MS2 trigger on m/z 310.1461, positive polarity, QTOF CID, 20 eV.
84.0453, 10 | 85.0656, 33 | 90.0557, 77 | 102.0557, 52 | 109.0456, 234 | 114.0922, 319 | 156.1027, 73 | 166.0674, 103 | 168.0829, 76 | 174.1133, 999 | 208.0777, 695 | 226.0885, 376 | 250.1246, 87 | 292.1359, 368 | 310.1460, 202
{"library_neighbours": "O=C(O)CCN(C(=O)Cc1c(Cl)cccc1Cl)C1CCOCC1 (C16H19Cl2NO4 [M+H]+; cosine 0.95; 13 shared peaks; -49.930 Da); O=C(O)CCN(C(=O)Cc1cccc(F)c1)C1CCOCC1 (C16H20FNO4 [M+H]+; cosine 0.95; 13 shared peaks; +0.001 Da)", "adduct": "[M+H]+", "formula": "C16H20FNO4", "smiles": "O=C(O)CCN(C(=O)Cc1ccccc1F)C1CCOCC1", "name": "3-[2-(2-fluorophenyl)-N-(oxan-4-yl)acetamido]propanoic acid"}
